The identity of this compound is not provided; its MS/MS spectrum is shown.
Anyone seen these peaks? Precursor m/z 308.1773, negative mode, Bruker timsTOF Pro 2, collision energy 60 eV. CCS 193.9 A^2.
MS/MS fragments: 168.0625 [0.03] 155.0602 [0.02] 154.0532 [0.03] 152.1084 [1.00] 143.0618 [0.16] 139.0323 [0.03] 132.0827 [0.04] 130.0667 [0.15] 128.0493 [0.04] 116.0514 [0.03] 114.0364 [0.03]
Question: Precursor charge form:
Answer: [M-H]-
Question: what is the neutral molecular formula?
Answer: C19H23N3O
Question: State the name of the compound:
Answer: N-{[4-(1H-imidazol-4-yl)phenyl]methyl}spiro[2.5]octane-6-carboxamide
Question: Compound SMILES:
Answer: O=C(NCc1ccc(-c2c[nH]cn2)cc1)C1CCC2(CC1)CC2
